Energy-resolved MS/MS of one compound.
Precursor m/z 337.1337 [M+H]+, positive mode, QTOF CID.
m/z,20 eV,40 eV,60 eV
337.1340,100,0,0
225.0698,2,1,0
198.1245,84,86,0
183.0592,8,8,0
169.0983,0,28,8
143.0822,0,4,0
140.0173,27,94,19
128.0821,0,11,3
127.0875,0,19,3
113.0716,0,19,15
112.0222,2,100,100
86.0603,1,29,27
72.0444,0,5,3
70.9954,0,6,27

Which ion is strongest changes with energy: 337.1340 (C15H21N4O3S+) at the low end, 112.0222 (C5H6NS+) at the high end.
- Major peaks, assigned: 198.1245 C9H16N3O2+, 169.0983 C8H13N2O2+, 140.0173 C6H6NOS+, 128.0821 C5H10N3O+, 127.0875 C6H11N2O+, 113.0716 C5H9N2O+, 112.0222 C5H6NS+, 86.0603 C4H8NO+
- Which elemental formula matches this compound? C15H20N4O3S
- Suggested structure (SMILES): Cc1nc(CC(=O)N2CCOC(c3nnc(C(C)C)o3)C2)cs1
- Name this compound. 2-(2-methyl-1,3-thiazol-4-yl)-1-{2-[5-(propan-2-yl)-1,3,4-oxadiazol-2-yl]morpholin-4-yl}ethan-1-one
